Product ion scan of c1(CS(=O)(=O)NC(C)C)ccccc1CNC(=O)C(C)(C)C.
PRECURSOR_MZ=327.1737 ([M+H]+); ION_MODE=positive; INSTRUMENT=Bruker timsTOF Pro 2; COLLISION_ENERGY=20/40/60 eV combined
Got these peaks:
<peaks>
[91.0548,6]
[93.0706,7]
[118.0659,30]
[120.0816,19]
[184.0433,6]
[204.1388,100]
[327.1736,11]
</peaks>
CCS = 177.0
